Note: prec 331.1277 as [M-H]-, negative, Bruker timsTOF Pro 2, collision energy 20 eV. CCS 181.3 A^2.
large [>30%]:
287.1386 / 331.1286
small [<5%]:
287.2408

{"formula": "C15H19F3N2O3", "smiles": "Cc1ncc(C(=O)O)cc1C(=O)NC(CC(C)(C)C)C(F)(F)F"}
